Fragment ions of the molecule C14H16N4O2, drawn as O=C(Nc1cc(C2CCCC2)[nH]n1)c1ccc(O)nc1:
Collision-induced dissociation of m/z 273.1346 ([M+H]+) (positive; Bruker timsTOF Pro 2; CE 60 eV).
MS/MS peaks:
mz_values = [78.0347, 84.0566, 94.0295, 105.0451, 122.0244, 152.1200, 213.0776, 255.1256]
intensity_values = [16, 43, 79, 6, 100, 13, 6, 7]
CCS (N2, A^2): 169.6
